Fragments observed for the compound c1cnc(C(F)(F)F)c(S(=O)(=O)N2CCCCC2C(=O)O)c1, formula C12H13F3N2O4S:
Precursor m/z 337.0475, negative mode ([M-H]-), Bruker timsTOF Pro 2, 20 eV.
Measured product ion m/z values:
- major: 146.0222 [C6H3F3N-], 209.9840 [C6H3F3NO2S-], 337.0479 [C12H12F3N2O4S-]
- moderate: 162.0175
